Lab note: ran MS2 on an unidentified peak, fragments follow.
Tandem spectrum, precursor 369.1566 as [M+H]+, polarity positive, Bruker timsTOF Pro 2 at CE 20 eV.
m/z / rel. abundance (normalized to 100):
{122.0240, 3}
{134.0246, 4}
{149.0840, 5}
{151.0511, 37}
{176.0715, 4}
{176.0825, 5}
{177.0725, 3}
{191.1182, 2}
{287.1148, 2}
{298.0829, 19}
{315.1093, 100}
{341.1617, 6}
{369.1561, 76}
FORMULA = C19H20N4O4
GROUPS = amide, pyridine, pyrrolidine
SMILES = NC(=O)c1ncoc1C1C2CC1N(C(=O)c1ccnc(OC3CCC3)c1)C2
NAME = 5-[2-(2-cyclobutoxypyridine-4-carbonyl)-2-azabicyclo[2.1.1]hexan-5-yl]-1,3-oxazole-4-carboxamide
